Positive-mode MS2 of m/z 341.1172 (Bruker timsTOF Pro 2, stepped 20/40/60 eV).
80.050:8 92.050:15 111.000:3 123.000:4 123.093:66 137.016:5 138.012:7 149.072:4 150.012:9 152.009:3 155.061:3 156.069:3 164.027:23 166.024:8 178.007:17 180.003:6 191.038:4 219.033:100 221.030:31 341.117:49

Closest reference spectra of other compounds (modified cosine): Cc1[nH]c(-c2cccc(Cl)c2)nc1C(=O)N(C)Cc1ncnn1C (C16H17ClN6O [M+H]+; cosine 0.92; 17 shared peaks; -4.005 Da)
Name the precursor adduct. [M+H]+
Chemical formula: C18H17ClN4O
Determine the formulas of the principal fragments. 219.033 C11H8ClN2O+, 191.038 C10H8ClN2+, 156.069 C10H8N2+, 149.072 C8H9N2O+, 123.093 C7H11N2+, 111.000 C6H4Cl+, 92.050 C6H6N+, 80.050 C5H6N+
Please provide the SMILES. c1ccnc(CN(C)C(=O)c2nc(-c3cccc(Cl)c3)[nH]c2C)c1
